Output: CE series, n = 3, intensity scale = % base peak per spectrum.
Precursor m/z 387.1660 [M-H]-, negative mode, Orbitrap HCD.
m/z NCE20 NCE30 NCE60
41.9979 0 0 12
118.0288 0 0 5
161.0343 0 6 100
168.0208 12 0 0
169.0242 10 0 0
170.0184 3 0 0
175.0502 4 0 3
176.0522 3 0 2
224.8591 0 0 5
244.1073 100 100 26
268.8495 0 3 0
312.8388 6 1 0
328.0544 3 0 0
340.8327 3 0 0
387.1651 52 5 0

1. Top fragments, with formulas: 244.1073 C13H14N3O2-, 41.9979 CNO-
2. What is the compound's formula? C19H24N4O5
3. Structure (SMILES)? O(CC)C(=O)C(C)NC(=O)N1CCC(n2c(=O)[nH]c3ccccc3c2=O)CC1
